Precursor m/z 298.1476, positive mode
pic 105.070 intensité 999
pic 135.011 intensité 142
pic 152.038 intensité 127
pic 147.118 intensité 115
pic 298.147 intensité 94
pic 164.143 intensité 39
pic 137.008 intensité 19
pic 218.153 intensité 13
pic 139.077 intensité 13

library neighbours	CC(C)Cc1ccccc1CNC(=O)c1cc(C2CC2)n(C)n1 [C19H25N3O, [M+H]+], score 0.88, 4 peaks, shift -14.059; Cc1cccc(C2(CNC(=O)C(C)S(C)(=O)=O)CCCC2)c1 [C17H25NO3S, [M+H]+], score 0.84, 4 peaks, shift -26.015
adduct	[M+H]+
candidate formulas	C15H23NO3S (+1.5 ppm), C15H21ClFN3 (-1.6 ppm), C11H22F2N3O2P (-4.9 ppm), C12H21F2NO5 (+5.2 ppm); 21 CHNOPSFCl formulas within 10 ppm
formula	C15H23NO3S
rdbe	5
smiles	CCC(Cc1ccc(C)cc1)NC(=O)CCS(C)(=O)=O
instrument	Bruker timsTOF Pro 2
collision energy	20 eV
ccs	166.5
